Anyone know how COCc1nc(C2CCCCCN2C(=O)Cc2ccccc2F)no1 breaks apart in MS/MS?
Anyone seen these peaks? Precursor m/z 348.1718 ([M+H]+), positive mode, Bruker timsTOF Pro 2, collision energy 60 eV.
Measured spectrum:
s, > 30 %: m/z 98.0966 [C6H12N+],109.0450 [C7H6F+]
m, 5–30 %: m/z 83.0291
w, ≤ 5 %: m/z 79.0543 [C6H7+],81.0699 [C6H9+],96.0811 [C6H10N+]
Collision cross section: 177.3
